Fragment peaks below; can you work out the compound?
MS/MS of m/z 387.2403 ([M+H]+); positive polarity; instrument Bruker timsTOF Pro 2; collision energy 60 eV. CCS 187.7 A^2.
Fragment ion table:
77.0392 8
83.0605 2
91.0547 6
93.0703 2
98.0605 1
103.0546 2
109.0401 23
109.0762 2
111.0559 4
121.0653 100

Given [M+H]+, one obtains M = 387.2403 - 1.0073 = 386.2330 Da.
48 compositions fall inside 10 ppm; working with C21H30N4O3 (+3.2 ppm; RDBE 9).
Annotated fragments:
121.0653 C8H9O+, loss of C13H22N4O2
111.0559 C5H7N2O+, loss of C16H24N2O2
109.0401 C5H5N2O+, loss of C16H26N2O2
91.0547 C7H7+, loss of C14H24N4O3; benzyl/tropylium
77.0392 C6H5+, loss of C15H26N4O3; phenyl
Rough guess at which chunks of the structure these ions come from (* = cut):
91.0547 *c1ccc(*)c(C)c1
Assigned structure CCCOc1ccc(CNC(=O)N2CCOC(C)(c3cnn(C)c3)C2)c(C)c1; molecular formula C21H30N4O3.
